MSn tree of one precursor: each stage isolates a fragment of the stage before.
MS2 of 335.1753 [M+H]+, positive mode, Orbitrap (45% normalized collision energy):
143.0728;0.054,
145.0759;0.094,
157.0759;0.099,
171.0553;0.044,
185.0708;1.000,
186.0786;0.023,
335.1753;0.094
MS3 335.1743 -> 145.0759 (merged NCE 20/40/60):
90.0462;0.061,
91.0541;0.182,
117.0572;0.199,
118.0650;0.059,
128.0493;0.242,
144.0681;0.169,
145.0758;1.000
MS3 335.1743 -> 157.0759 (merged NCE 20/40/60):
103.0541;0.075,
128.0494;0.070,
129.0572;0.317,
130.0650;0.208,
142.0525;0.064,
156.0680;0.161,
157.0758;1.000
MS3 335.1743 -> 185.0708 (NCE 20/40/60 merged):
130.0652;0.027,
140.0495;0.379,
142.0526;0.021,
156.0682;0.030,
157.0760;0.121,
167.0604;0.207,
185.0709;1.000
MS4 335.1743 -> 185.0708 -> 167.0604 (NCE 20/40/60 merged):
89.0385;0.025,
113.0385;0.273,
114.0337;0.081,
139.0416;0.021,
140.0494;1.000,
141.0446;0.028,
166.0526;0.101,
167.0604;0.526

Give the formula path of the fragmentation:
C21H23N2O2+ -(C12H14O2)-> C9H9N2+
C21H23N2O2+ -(C11H14O2)-> C10H9N2+
C21H23N2O2+ -(C10H14O)-> C11H9N2O+ -(H2O)-> C11H7N2+
Composition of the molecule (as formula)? C21H22N2O2
What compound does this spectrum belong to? 2-(4-tert-butylphenoxy)-N-(5-quinolinyl)acetamide
Structure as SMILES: CC(C)(C)c1ccc(OCC(=O)Nc2cccc3ncccc23)cc1
